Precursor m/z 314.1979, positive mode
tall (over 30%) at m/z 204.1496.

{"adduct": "[M+H]+", "formula": "C17H23N5O", "fragments": "204.1496 C12H18N3+", "smiles": "CCc1cnc(N2CCC(COc3ccc(C)nn3)CC2)nc1", "instrument": "Orbitrap ID-X", "collision_energy": "NCE 15%"}
